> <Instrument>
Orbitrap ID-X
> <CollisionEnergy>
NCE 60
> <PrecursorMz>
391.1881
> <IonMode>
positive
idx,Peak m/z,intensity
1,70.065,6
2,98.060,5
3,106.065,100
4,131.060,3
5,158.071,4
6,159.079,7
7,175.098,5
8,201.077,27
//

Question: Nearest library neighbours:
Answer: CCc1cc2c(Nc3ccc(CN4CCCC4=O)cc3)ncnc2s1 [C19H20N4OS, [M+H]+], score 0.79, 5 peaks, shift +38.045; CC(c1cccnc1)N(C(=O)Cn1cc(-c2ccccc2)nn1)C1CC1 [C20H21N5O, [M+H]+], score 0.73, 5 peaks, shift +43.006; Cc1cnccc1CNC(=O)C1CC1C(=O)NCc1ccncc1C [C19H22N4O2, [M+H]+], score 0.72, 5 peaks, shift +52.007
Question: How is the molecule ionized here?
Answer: [M+H]+
Question: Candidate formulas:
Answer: C21H22N6O2 (+1.0 ppm), C18H28F6S (-2.0 ppm), C19H32FO3PS (+3.7 ppm); 53 CHNOPSFCl formulas within 5 ppm
Question: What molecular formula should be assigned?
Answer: C21H22N6O2
Question: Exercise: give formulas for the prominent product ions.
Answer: 201.077 C10H9N4O+, 159.079 C9H9N3+, 106.065 C7H8N+, 98.060 C5H8NO+, 70.065 C4H8N+
Question: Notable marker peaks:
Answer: 70.065 = pyrrolinium (proline/pyrrolidine immonium)
Question: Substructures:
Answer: lactam; urea; benzene ring; pyridine; imidazole
Question: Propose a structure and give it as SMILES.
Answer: n1cc(CNC(=O)Nc2ccc(CN3CCCC3=O)cc2)ccc1-n1ccnc1
